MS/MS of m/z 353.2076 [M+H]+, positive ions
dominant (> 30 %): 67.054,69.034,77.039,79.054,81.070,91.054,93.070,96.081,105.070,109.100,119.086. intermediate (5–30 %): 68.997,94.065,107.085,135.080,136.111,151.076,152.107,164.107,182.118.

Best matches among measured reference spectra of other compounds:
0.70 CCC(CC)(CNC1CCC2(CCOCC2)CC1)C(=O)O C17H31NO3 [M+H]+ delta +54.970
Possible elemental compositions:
C18H28N2O5 (+1.4 ppm), C21H33ClS (+3.3 ppm), C16H27F3N2O3 (+8.4 ppm), C21H30ClFO (+9.7 ppm); 37 CHNOPSFCl formulas within 10 ppm
Predicted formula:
C18H28N2O5
m/z 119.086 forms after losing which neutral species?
C9H18N2O5
Which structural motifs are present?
carboxylic acid; amide; piperidine
SMILES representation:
NC(=O)C1CCOC1C1CCN(C(=O)C(C(=O)O)C2CCCC2)CC1
Instrument:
Bruker timsTOF Pro 2
Collision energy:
60 eV
CCS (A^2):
184.8
